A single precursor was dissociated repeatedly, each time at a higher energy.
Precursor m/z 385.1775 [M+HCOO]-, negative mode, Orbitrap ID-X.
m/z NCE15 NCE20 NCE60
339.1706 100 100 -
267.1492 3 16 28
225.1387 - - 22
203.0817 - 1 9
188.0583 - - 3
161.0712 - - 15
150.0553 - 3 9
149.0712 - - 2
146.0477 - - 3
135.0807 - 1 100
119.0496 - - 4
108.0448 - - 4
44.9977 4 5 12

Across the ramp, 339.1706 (C20H23N2O3-) is the base peak at the low end and 135.0807 (C9H11O-) at the high end.
FRAGMENTS	339.1706 C20H23N2O3-; 267.1492 C17H19N2O-; 161.0712 C9H9N2O-; 135.0807 C9H11O-
FORMULA	C20H24N2O3
SMILES	C(C)(Oc1ccc(C(C)C)cc1)C(=O)Nc1cccc(NC(C)=O)c1
